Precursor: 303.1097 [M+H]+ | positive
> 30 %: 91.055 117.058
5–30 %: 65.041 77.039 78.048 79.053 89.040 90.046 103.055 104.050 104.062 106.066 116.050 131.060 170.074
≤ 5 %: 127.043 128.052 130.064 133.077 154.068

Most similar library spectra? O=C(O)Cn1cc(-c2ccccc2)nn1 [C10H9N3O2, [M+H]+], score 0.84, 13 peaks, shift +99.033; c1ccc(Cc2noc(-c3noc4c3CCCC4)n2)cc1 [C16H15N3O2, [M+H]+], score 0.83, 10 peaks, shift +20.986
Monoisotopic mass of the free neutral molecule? 302.1015
Formula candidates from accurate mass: C13H19ClN2O4 (-3.0 ppm), C14H14N4O4 (+3.0 ppm), C13H25Cl2FS (-4.6 ppm), C16H21Cl2F (+6.6 ppm), C11H24ClO5P (-8.5 ppm); 49 CHNOPSFCl formulas within 10 ppm
Predicted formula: C14H14N4O4
Putative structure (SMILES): c1(Cn2nc(COC)oc2=O)nc(Cc2ccccc2)no1
Instrument: Bruker timsTOF Pro 2
Energy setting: 60 eV
Collision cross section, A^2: 223.4
